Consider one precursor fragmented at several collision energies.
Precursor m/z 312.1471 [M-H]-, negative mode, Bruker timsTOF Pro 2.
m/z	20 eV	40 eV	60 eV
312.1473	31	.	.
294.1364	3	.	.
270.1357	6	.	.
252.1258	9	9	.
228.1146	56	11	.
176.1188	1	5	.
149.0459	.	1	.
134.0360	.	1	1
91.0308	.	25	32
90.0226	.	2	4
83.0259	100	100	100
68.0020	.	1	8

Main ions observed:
228.1146 C13H14N3O-, 91.0308 C5H3N2-, 83.0259 C3H3N2O-
Give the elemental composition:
C16H19N5O2
Which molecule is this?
4-cyano-N-[1-(5-methyl-1,2,4-oxadiazol-3-yl)cycloheptyl]-1H-pyrrole-2-carboxamide
Assigned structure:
Cc1nc(C2(NC(=O)c3cc(C#N)c[nH]3)CCCCCC2)no1
